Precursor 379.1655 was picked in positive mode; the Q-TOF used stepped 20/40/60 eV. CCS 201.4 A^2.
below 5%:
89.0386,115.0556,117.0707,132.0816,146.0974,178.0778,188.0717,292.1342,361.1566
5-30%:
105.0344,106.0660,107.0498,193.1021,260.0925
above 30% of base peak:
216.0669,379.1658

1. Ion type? [M+H]+
2. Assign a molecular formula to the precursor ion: C22H23N2O4+
3. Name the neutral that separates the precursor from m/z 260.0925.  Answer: C8H9N
4. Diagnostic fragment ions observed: 105.0344 = benzoyl
5. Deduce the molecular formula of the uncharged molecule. C22H22N2O4
6. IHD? 13
7. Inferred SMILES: O=C(c1ccc(CN2C(=O)CCC2=O)cc1)N1CCOC(c2ccccc2)C1
8. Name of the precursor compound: 1-{[4-(2-phenylmorpholine-4-carbonyl)phenyl]methyl}pyrrolidine-2,5-dione
